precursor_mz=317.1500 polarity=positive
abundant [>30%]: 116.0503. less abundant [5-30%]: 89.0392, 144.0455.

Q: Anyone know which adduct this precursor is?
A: [M+H]+
Q: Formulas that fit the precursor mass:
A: C17H20N2O4 (+1.3 ppm), C14H27ClF2OS (-3.8 ppm), C11H21N6O3P (+4.6 ppm); 46 CHNOPSFCl formulas within 10 ppm
Q: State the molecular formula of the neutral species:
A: C17H20N2O4
Q: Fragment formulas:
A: 144.0455 C9H6NO+; 116.0503 C8H6N+
Q: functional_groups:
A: carboxylic acid; amide; benzene ring; indole
Q: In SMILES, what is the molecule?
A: O=C(O)CCN(C(=O)c1ccc2[nH]ccc2c1)C1CCOCC1
Q: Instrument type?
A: Bruker timsTOF Pro 2
Q: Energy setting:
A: 60 eV
Q: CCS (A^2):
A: 173.6
